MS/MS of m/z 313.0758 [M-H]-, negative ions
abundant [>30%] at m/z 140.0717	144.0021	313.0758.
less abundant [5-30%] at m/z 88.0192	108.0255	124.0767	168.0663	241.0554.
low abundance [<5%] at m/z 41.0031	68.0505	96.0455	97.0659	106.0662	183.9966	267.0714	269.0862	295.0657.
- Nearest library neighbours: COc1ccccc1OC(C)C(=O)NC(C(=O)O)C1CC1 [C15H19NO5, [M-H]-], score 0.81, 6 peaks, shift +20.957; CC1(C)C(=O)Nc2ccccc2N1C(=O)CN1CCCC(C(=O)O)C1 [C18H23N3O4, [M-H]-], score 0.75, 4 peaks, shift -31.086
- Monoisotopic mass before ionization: 314.0833
- Deduce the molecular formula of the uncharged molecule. C14H16ClFN2O3
- From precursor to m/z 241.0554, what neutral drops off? C3H4O2
- Count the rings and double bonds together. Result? 7
- Resolved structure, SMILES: CC1(C(=O)O)CCCN1CC(=O)Nc1ccc(F)cc1Cl
- Which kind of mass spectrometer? Orbitrap ID-X, MSn scans merged into one pseudo-MS2
- Collision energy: stepped or merged NCE 20/30/40/60
